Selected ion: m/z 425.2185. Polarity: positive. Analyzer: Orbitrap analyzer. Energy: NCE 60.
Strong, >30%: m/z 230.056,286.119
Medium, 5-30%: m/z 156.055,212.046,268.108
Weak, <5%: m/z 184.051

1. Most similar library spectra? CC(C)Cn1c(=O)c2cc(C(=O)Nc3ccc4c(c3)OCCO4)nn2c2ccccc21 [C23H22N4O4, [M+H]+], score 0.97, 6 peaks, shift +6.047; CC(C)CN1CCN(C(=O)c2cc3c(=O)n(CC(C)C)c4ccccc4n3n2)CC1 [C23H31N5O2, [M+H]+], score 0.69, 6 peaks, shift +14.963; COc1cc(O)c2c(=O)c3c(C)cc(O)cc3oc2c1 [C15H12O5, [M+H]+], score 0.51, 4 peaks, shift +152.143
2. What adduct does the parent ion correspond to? [M+H]+
3. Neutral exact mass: 424.2111
4. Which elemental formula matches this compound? C23H28N4O4
5. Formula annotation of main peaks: 268.108 C15H14N3O2+; 212.046 C11H6N3O2+; 156.055 C9H6N3+
6. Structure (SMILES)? c1cccc2c1n1nc(C(=O)N3CCCC(C(=O)OCC)C3)cc1c(=O)n2CC(C)C
7. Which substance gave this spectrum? ETHYL 1-[5-(2-METHYLPROPYL)-4-OXO-4H,5H-PYRAZOLO[1,5-A]QUINOXALINE-2-CARBONYL]PIPERIDINE-3-CARBOXYLATE
